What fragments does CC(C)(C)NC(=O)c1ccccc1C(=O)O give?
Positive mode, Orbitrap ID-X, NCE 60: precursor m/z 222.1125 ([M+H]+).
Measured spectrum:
strong (>30%): 57.0697 65.0383 121.0282 130.0285 148.0391 149.0231
medium (5-30%): 41.0385 92.0492 93.0332 111.0438 120.0442
weak (<5%): 102.0336
